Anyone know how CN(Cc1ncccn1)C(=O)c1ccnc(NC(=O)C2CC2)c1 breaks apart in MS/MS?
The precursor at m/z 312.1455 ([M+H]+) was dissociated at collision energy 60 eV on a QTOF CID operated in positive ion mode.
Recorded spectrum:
[93.045,1.00](C5H5N2+) [69.034,0.60](C4H5O+) [66.034,0.55](C4H4N+) [121.040,0.54](C6H5N2O+) [156.056,0.26](C9H6N3+) [95.061,0.18](C5H7N2+) [108.056,0.17](C5H6N3+) [122.072,0.17](C6H8N3+) [81.045,0.16](C4H5N2+) [150.067,0.14](C7H8N3O+) [185.058,0.11] [116.050,0.10] [78.035,0.10](C5H4N+) [199.075,0.09] [129.045,0.08](C8H5N2+) [170.072,0.07](C10H8N3+) [143.061,0.05](C9H7N2+) [76.019,0.05](C5H2N+) [171.079,0.05] [119.061,0.05](C7H7N2+)
CCS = 178.6
